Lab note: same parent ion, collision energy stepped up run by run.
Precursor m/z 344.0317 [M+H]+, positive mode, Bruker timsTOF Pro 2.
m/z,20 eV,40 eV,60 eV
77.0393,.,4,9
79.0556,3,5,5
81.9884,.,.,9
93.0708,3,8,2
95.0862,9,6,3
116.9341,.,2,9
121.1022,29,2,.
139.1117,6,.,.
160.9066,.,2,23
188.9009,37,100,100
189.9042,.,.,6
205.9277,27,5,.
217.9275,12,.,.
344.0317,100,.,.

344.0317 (C14H19BrNO2S+) is most intense at low collision energy but is overtaken by 188.9009 (C5H2BrOS+) at high collision energy.
formula: C14H18BrNO2S
smiles: C1COCCC12CCC2CNC(=O)c1cc(Br)cs1
